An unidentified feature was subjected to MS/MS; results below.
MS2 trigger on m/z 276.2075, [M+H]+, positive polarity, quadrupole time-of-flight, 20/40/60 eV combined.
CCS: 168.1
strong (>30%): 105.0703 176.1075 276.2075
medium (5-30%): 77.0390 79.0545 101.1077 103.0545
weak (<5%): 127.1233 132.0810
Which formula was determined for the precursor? C16H26N3O+
What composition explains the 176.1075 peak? C11H14NO+
If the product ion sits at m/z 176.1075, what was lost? C5H12N2
Diagnostic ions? 77.0390 = phenyl
Assigned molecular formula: C16H25N3O
Functional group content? amide, tertiary amine, benzene ring, piperazine
What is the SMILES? Cc1ccccc1CC(=O)NCCN1CCN(C)CC1
